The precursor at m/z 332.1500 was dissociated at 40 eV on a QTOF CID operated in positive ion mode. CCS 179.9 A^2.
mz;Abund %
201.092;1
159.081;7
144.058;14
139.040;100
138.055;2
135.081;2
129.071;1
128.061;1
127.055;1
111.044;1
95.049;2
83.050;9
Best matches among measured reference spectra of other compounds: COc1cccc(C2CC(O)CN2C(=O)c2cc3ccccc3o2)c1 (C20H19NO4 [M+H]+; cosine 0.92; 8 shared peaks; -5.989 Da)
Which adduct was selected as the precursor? [M+H]+
Formula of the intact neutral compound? C18H21NO5
Structure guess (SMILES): COc1cccc(C2CC(O)CN2C(=O)c2oc(CO)cc2C)c1
